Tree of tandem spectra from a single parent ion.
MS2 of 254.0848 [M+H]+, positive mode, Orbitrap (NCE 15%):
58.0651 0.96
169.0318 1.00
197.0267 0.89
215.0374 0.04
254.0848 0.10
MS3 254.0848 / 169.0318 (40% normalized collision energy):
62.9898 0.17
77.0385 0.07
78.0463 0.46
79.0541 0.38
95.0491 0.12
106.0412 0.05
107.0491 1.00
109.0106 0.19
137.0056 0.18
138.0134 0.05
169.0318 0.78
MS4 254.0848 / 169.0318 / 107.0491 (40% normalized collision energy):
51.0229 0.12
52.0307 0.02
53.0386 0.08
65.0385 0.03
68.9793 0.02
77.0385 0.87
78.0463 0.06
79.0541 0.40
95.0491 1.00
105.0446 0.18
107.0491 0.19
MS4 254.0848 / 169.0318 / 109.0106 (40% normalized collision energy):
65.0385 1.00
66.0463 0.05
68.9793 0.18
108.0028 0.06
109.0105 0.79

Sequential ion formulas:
C12H16NO3S+, minus C4H7NO gives C8H9O2S+, minus CH2OS gives C7H7O+
C12H16NO3S+, minus C4H7NO gives C8H9O2S+, minus C2H4O2 gives C6H5S+
Candidate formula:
C12H15NO3S
Structure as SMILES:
CS(=O)(=O)c1ccccc1CC(=O)NC1CC1
